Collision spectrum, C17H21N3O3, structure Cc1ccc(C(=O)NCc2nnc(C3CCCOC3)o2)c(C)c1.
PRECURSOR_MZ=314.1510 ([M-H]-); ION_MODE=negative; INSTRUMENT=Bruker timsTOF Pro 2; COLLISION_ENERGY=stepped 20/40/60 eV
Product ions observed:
[128.0713, 16],[153.0669, 100] C7H9N2O2-,[158.0617, 4],[175.0878, 3],[186.0796, 32],[287.1405, 17] C16H19N2O3-,[314.1514, 93] C17H20N3O3-
CCS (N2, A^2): 185.3
